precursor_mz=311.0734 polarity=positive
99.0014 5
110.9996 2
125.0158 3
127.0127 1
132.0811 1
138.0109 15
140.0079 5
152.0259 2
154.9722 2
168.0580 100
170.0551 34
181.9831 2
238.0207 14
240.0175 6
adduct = [M+H]+
neutral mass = 310.0655
formula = C13H15ClN4OS
fragments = 238.0207 C10H9ClN3S+, 168.0580 C9H11ClN+, 138.0109 C7H5ClN+, 99.0014 C3H3N2S+
diagnostic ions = 125.0158 = chlorobenzyl
groups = amide; tertiary amine; benzene ring; aryl chloride
name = 2-(4-chlorophenyl)-2-(dimethylamino)-N-(5-methyl-1,3,4-thiadiazol-2-yl)acetamide
smiles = Cc1nnc(NC(=O)C(c2ccc(Cl)cc2)N(C)C)s1
instrument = Bruker timsTOF Pro 2
collision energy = 40 eV
ccs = 171.4
